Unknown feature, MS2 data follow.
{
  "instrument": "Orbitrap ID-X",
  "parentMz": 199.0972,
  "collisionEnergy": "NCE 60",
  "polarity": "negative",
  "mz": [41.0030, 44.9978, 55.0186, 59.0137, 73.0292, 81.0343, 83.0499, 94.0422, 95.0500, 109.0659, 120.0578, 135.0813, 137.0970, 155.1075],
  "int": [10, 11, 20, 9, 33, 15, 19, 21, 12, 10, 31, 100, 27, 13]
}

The [M-H]- assignment implies a neutral mass of 199.0972 + 1.0073 = 200.1045 Da.
Even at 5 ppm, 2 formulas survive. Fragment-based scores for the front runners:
C10H16O4 -1.9 ppm, 100%
C11H17FS +4.9 ppm, 0%
m/z 135.0813 -> C9H11O- (from C10H16O4); no match within C11H17FS.
The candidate C10H16O4 wins on explained fragment intensity; error -1.9 ppm, RDBE 3.
Which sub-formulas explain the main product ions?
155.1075 C9H15O2-, loss of carbon dioxide (CO2)
137.0970 C9H13O-, loss of CH2O3
135.0813 C9H11O-, loss of CH4O3
120.0578 C8H8O-, loss of C2H7O3
94.0422 C6H6O-, loss of C4H9O3
83.0499 C5H7O-, loss of C5H8O3
81.0343 C5H5O-, loss of C5H10O3
73.0292 C3H5O2-, loss of C7H10O2
55.0186 C3H3O-, loss of C7H12O3
Class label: Fatty Acyls / Fatty acids and conjugates
Identified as CC(CC=CCC(C)C(=O)O)C(=O)O (molecular formula C10H16O4).
